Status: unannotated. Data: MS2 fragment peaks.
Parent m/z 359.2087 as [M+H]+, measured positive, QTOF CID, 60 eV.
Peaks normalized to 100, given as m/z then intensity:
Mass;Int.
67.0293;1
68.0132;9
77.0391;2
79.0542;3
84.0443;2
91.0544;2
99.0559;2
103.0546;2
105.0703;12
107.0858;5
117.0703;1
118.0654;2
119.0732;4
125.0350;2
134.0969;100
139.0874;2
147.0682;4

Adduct [M+H]+ -> M = 359.2087 - 1.0073 = 358.2014 Da
Of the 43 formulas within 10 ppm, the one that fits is C19H26N4O3 (+2.6 ppm, RDBE 9).
With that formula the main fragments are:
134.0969 C9H12N+, loss of C10H15N3O3
119.0732 C8H9N+, loss of C11H18N3O3
107.0858 C8H11+, loss of C11H16N4O3
105.0703 C8H9+, loss of C11H18N4O3
68.0132 C3H2NO+, loss of C16H25N3O2
Annotated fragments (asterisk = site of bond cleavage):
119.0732 *Nc1cccc(C)c1C
107.0858 *c1cccc(C)c1C
105.0703 *c1cccc(C)c1C
68.0132 *c1cc(*)on1
Output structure Cc1cccc(NC(=O)CN(C)CC(=O)Nc2cc(C(C)C)no2)c1C, formula C19H26N4O3.
